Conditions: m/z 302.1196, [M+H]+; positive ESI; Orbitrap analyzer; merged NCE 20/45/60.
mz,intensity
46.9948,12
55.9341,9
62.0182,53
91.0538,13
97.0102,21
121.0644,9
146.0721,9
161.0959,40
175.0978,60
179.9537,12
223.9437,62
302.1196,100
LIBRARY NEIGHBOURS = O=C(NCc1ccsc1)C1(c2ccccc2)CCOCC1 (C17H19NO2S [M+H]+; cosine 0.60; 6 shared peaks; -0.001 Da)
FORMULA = C17H19NO2S
FRAGMENTS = 175.0978 C11H13NO+; 161.0959 C11H13O+; 97.0102 C5H5S+
DIAGNOSTIC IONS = 91.0538 = benzyl/tropylium
SMILES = COc1ccc(C2CCN(C(=O)Cc3cccs3)C2)cc1
